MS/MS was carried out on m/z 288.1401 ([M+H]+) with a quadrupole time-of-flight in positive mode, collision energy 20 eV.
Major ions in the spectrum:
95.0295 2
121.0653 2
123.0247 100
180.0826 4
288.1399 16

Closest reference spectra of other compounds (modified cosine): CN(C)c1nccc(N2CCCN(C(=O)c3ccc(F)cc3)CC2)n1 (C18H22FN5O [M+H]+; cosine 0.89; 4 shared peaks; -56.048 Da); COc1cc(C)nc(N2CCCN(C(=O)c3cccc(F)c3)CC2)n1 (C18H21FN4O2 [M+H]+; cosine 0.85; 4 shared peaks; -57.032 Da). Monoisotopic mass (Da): 287.1322. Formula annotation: C17H18FNO2. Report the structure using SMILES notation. COc1ccc(CCCNC(=O)c2ccc(F)cc2)cc1.
